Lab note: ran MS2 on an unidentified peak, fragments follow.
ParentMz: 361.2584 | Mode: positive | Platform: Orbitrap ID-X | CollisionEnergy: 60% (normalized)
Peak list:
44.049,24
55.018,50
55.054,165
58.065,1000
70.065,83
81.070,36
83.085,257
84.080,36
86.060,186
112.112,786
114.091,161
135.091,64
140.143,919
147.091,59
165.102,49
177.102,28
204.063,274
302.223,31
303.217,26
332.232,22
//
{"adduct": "[M+H]+", "neutral_mass": "360.2525", "precursor_ion": "C20H33N4O2+", "fragments": "140.143 C9H18N+; 112.112 C7H14N+; 86.060 C4H8NO+; 83.085 C6H11+; 58.065 C3H8N+", "formula": "C20H32N4O2", "rdbe": "7", "groups": "amide, secondary amine, imidazole", "smiles": "CC(C(=O)N(C)C1CCCCC1)n1cnc2c1CCNC21CCOCC1"}
